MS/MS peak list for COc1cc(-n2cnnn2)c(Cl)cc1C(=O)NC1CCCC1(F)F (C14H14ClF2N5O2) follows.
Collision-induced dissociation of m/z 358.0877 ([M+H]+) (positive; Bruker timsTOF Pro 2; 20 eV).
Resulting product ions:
major (over 30%): 183.032, 209.012 | moderate (5 to 30%): 85.045 [C5H6F+], 128.051 [C6H7FNO+], 168.008, 358.088 [C14H15ClF2N5O2+] | minor (up to 5%): 108.044 [C6H6NO+], 193.989, 315.067
CCS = 189.5
